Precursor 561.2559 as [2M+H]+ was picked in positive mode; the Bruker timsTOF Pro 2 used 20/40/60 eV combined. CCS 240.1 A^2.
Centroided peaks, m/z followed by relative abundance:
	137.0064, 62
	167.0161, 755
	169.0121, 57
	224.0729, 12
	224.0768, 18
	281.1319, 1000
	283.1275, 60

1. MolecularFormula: C14H20N2O2S
2. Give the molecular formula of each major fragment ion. 281.1319 C14H21N2O2S+, 167.0161 C8H7O2S+, 137.0064 C7H5OS+
3. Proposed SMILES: CC1CN(C(=O)c2cc3c(s2)CCOC3)CC(C)N1
